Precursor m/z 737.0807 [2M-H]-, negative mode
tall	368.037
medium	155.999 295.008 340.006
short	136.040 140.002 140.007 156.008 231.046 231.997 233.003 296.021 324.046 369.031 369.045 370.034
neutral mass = 369.0438
formula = C16H16ClNO5S
fragments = 368.037 C16H15ClNO5S-; 340.006 C14H11ClNO5S-
smiles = CCOc1cc(C)c(Cl)cc1S(=O)(=O)Nc1cccc(C(=O)O)c1
name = 3-(5-chloro-2-ethoxy-4-methylbenzenesulfonamido)benzoic acid
instrument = Bruker timsTOF Pro 2
collision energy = 60 eV
ccs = 246.5
